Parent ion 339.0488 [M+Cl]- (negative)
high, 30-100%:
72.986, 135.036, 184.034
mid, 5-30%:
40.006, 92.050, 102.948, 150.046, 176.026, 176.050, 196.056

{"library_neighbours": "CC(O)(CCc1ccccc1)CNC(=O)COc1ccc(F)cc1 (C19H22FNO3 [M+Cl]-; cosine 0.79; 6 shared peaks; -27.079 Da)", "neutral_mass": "304.0794", "formula": "C14H13FN4OS", "smiles": "O=C(NNC(=S)Nc1ccc(F)cc1)Nc1ccccc1", "instrument": "Orbitrap ID-X", "collision_energy": "NCE 60%"}
